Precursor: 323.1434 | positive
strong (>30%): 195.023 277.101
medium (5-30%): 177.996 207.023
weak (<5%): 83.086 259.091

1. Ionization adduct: [M+H]+
2. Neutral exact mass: 322.1351
3. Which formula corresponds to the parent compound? C16H22N2O3S
4. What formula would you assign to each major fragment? 277.101 C14H17N2O2S+, 207.023 C9H7N2O2S+, 177.996 C8H4NO2S+, 83.086 C6H11+
5. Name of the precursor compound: N-(3-ethoxy-4-methylpentyl)-2-(furan-3-yl)-1,3-thiazole-4-carboxamide
6. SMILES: CCOC(CCNC(=O)c1csc(-c2ccoc2)n1)C(C)C
7. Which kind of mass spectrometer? Bruker timsTOF Pro 2
8. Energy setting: 20 eV
9. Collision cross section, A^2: 179.1
